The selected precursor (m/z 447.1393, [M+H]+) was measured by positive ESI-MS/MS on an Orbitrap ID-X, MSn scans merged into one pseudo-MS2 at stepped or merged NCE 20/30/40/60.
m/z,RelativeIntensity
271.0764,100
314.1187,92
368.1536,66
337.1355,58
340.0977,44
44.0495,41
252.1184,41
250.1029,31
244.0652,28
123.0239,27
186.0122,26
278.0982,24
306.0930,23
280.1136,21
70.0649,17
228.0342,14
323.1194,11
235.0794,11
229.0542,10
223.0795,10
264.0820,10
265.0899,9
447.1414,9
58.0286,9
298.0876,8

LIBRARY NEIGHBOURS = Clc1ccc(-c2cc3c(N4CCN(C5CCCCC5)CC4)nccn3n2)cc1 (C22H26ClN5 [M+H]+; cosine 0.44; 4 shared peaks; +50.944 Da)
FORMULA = C22H23FN2O5S
PRECURSOR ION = C22H24FN2O5S+
CLASS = 2-arylbenzofuran flavonoids
SMILES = CNC(=O)c1c(-c2ccc(F)cc2)oc2cc(N(CCO)S(C)(=O)=O)c(C3CC3)cc12
NAME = Nesbuvir
